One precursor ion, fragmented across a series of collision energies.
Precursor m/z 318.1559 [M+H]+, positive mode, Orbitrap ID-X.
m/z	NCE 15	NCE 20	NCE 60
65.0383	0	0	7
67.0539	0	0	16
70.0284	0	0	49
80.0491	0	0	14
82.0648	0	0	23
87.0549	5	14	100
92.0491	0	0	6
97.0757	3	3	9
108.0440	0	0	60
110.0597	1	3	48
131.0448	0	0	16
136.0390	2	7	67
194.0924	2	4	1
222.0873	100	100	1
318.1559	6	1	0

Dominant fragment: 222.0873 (C10H12N3O3+) at low energy, 87.0549 (C3H7N2O+) at high energy.
Question: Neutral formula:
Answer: C15H19N5O3
Question: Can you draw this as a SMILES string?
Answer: Cc1cc(C)n(C(CNC(=O)N2CCNC2=O)c2ccco2)n1
